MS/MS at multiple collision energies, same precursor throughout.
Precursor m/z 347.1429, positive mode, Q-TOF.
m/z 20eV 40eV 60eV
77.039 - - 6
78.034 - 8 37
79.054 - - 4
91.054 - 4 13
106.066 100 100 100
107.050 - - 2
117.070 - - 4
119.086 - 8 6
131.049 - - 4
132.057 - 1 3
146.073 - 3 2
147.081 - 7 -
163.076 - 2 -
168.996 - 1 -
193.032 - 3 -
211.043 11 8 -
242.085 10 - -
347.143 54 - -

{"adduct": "[M+H]+", "fragments": "242.085 C11H16NO3S+, 211.043 C10H11O3S+, 106.066 C7H8N+, 91.054 C7H7+, 78.034 C5H4N+", "formula": "C18H22N2O3S", "smiles": "CC(c1ccccn1)N(C)S(=O)(=O)c1cccc2c1OC(C)(C)C2", "name": "N,2,2-trimethyl-N-[1-(pyridin-2-yl)ethyl]-2,3-dihydro-1-benzofuran-7-sulfonamide"}
